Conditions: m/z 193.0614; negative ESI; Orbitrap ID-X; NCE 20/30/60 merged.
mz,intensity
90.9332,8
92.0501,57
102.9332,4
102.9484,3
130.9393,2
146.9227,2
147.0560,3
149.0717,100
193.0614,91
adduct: [M-H]-
formula: C9H10N2O3
fragments: 149.0717 C8H9N2O-; 147.0560 C8H7N2O-; 92.0501 C6H6N-
np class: Amino acids and Peptides; Small peptides
smiles: Nc1ccc(C(=O)NCC(=O)O)cc1
name: 4-Aminohippuric acid
